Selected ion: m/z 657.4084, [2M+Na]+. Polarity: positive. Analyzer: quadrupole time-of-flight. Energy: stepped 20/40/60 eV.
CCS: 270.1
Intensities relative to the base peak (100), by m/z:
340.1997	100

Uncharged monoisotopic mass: 317.2103
Molecular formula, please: C18H27N3O2
What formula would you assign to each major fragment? 340.1997 C18H27N3NaO2+
